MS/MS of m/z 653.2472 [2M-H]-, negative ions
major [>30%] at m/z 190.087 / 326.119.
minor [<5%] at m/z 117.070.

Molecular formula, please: C19H18FNO3
Top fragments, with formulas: 326.119 C19H17FNO3-; 190.087 C11H12NO2-
Proposed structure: O=C(O)C1CN(C(=O)Cc2ccc(F)cc2)CC1c1ccccc1
Instrument: Bruker timsTOF Pro 2
Collision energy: 40 eV
Collision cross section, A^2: 250.6
